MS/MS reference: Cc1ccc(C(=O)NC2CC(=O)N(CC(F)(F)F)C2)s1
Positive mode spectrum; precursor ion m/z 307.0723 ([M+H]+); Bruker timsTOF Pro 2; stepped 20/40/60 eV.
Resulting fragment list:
**TALL (>30%)** 125.0057 [C6H5OS+], 142.0326 [C6H8NOS+], 166.0479 [C6H7F3NO+]
**MEDIUM (5-30%)** 99.0266 [C5H7S+], 110.0213 [C3H3F3N+], 138.0526 [C5H7F3N+], 146.0416 [C6H6F2NO+]
